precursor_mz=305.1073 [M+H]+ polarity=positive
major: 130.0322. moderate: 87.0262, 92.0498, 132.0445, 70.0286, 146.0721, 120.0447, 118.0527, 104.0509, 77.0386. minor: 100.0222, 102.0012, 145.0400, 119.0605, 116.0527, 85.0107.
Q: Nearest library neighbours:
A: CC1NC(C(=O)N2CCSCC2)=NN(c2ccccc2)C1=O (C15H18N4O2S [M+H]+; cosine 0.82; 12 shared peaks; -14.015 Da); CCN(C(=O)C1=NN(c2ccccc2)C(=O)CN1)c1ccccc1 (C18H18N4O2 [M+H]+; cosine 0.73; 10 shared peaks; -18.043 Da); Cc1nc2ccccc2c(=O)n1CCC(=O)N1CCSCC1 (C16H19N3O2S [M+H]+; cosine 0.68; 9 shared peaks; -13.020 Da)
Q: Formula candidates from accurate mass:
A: C14H16N4O2S (+2.1 ppm), C13H20O6S (+6.5 ppm), C11H20N4O2S2 (-9.0 ppm), C17H18FO2P (-9.3 ppm); 51 CHNOPSFCl formulas within 10 ppm
Q: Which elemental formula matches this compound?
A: C14H16N4O2S
Q: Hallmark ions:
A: 77.0386 = phenyl
Q: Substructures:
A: amide, lactam, thioether, benzene ring
Q: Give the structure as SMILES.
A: O=C(C1=NN(c2ccccc2)C(=O)CN1)N1CCSCC1
Q: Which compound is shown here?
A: 1-phenyl-3-(thiomorpholine-4-carbonyl)-1,4,5,6-tetrahydro-1,2,4-triazin-6-one
Q: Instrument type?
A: Bruker timsTOF Pro 2
Q: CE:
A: 40 eV
Q: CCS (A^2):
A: 172.4
